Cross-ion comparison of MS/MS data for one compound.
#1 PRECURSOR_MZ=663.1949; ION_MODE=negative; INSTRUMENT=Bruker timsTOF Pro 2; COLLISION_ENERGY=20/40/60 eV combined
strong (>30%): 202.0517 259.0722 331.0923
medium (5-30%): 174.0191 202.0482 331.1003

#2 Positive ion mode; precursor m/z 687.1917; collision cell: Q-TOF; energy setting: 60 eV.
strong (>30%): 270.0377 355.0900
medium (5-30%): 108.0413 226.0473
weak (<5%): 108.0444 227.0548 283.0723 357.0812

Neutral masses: 332.1011 from 663.1949 as [2M-H]-; 332.1012 from 687.1917 as [2M+Na]+.
{"formula": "C16H16N2O6", "fragments": "from the [2M-H]- precursor, 331.0923 C16H15N2O6-, 259.0722 C13H11N2O4-, 202.0517 C11H8NO3-, 174.0191 C9H4NO3-", "smiles": "CN(CCC(=O)O)C(=O)c1ncoc1-c1ccc2c(c1)OCCO2", "name": "3-{1-[5-(2,3-dihydro-1,4-benzodioxin-6-yl)-1,3-oxazol-4-yl]-N-methylformamido}propanoic acid"}
